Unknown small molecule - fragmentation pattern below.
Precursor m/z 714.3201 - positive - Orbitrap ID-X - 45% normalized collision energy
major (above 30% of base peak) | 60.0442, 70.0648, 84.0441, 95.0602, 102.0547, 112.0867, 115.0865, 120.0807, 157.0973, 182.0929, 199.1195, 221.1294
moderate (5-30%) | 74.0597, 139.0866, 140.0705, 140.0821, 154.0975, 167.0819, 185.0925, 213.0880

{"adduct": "[M+H]+", "neutral_mass": "713.3133", "diagnostic_ions": "120.0807 = phenylalanine immonium", "formula": "C32H43N9O10", "rdbe": "16", "smiles": "C(=O)(NC(C(=O)NC(Cc1ccccc1)C(=O)Nc1ccc([N+](=O)[O-])cc1)C(C)O)C(CCC(=O)O)NC(=O)C(CCCN=C(N)N)NC(C)=O", "name": "RETF"}
